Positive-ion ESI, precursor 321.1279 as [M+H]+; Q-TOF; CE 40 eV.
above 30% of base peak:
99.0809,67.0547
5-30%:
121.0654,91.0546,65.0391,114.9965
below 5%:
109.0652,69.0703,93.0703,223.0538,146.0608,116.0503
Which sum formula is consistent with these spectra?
C16H20N2O3S
Best-matching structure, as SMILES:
COc1ccccc1Cc1nnc(SC2CCCC2OC)o1
Can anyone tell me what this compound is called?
2-[(2-methoxycyclopentyl)sulfanyl]-5-[(2-methoxyphenyl)methyl]-1,3,4-oxadiazole
